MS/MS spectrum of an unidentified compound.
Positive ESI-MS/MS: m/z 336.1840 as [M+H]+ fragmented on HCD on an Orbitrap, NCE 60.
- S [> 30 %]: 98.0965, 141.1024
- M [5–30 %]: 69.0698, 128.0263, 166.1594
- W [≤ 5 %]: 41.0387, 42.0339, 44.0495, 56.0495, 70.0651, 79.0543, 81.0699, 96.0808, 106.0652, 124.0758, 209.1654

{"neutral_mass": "335.1764", "fragments": "141.1024 C7H13N2O+, 98.0965 C6H12N+, 69.0698 C5H9+", "formula": "C18H26ClN3O", "groups": "tertiary amine, urea, benzene ring, piperidine, aryl chloride", "smiles": "O=C(NCC1CCN(C2CCCC2)CC1)Nc1ccccc1Cl"}
